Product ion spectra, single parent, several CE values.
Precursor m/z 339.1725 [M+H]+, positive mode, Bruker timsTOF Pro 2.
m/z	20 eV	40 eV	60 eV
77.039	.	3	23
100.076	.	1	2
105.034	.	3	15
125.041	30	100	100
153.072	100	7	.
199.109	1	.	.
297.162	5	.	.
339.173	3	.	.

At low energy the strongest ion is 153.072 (C9H10FO+), but at high energy 125.041 (C7H6FO+) outgrows it.
{"fragments": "153.072 C9H10FO+, 125.041 C7H6FO+, 105.034 C7H5O+", "formula": "C17H23FN2O4", "name": "1-acetyl-N-[(4-ethoxy-3-fluorophenyl)methyl]-3-hydroxypiperidine-3-carboxamide", "smiles": "CCOc1ccc(CNC(=O)C2(O)CCCN(C(C)=O)C2)cc1F"}
